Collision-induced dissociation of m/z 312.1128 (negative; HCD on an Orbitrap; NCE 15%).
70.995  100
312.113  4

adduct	[M-H]-
formula	C12H19N5O3S
smiles	COC(=O)N1CCN(CCNC(=O)c2snnc2C)CC1
